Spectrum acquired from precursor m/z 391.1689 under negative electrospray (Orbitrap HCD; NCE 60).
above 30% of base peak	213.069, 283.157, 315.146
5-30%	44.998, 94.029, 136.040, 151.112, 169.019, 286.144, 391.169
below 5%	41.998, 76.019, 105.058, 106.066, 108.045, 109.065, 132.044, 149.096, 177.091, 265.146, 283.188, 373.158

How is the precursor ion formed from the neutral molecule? [M-H]-
Monoisotopic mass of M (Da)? 392.1770
Molecular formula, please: C20H28N2O4S
Precursor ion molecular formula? C20H27N2O4S-
Major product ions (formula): 283.157 C18H21NO2-; 213.069 C9H13N2O2S-; 169.019 C7H7NO2S-
Elucidated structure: Cc1ccc(S(=O)(=O)N(C)C)cc1NC(=O)C12CCC(C)(C(=O)C1)C2(C)C
